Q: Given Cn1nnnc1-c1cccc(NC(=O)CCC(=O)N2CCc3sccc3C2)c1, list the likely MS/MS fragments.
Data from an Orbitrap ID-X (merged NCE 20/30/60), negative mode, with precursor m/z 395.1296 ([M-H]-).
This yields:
m/z 131.0483 intensité 100 | m/z 146.0717 intensité 18 | m/z 158.0354 intensité 23 | m/z 174.0779 intensité 71 | m/z 184.0510 intensité 18 | m/z 220.0432 intensité 22 | m/z 256.0834 intensité 53 | m/z 395.1298 intensité 53
